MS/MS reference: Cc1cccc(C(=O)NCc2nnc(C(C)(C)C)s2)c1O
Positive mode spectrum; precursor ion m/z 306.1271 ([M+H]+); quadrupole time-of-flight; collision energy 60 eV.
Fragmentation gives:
Strong (30-100%): 77.0400 [C6H5+], 79.0556 [C6H7+], 87.0023 [C2H3N2S+], 107.0501 [C7H7O+], 135.0446 [C8H7O2+], 143.0648 [C6H11N2S+] | Weak (0-5%): 91.0546 [C7H7+]
Collision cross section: 176.0
